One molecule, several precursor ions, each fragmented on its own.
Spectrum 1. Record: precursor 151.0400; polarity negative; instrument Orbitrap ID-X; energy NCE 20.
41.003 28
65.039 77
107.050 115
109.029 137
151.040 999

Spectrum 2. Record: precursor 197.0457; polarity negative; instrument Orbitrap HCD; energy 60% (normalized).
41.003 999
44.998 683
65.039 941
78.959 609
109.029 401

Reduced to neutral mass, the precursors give 152.0473 from 151.0400 as [M-H]-; 152.0475 from 197.0457 as [M+HCOO]-.
Q: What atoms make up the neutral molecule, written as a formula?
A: C8H8O3
Q: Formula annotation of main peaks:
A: from the [M+HCOO]- precursor, 109.029 C6H5O2-; 65.039 C5H5-; 41.003 C2HO-
Q: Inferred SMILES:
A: c1(C(C)=O)cc(O)cc(O)c1
Q: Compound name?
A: 3',5'-Dihydroxyacetophenone
